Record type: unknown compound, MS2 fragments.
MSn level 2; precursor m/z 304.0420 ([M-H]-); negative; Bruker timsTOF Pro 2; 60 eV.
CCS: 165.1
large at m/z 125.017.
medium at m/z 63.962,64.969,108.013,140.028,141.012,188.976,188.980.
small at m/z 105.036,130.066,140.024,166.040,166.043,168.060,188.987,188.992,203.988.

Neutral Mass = 305.0489
Formula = C12H16ClNO4S
Rdbe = 5
Smiles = CCN(C(C)C(=O)O)S(=O)(=O)c1ccc(Cl)c(C)c1
